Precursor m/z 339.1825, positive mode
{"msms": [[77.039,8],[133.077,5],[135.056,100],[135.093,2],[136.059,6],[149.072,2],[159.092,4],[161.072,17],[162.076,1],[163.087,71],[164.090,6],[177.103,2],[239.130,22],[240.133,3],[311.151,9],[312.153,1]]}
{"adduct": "[M+H]+", "neutral_mass": "338.1743", "formula": "C19H22N4O2", "precursor_ion": "C19H23N4O2+", "smiles": "CCn1nc(C2CC2)cc1C(=O)N1CCC(=O)N(C)c2ccccc21", "instrument": "Bruker timsTOF Pro 2", "collision_energy": "40 eV", "ccs": "180.5"}
